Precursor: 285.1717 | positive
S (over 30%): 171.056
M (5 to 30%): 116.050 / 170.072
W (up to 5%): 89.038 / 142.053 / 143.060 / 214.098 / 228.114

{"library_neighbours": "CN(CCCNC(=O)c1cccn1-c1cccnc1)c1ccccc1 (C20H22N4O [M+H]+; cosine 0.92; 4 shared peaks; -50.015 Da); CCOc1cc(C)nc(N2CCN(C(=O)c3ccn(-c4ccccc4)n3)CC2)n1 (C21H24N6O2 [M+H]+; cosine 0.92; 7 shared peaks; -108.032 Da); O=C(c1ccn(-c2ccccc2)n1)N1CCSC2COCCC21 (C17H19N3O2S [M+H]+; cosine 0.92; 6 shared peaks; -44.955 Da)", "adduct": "[M+H]+", "neutral_mass": "284.1637", "formula": "C16H20N4O", "fragments": "171.056 C10H7N2O+, 170.072 C10H8N3+, 142.053 C9H6N2+", "groups": "amide, tertiary amine, benzene ring, piperazine, pyrazole", "smiles": "CC1CN(C)CCN1C(=O)c1ccn(-c2ccccc2)n1", "instrument": "Bruker timsTOF Pro 2", "collision_energy": "40 eV", "ccs": "167.3"}
